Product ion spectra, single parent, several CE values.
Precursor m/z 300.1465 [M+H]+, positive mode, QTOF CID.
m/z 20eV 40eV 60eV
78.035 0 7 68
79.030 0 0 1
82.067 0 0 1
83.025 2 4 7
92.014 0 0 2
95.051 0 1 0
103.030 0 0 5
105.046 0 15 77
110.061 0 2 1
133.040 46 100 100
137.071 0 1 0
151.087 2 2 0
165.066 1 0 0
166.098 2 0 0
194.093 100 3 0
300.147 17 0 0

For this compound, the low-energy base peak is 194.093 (C9H12N3O2+) and the high-energy base peak is 133.040 (C7H5N2O+).
formula	C15H17N5O2
smiles	Cc1noc(C2CCCN(C(=O)c3cc(C#N)cn3C)C2)n1
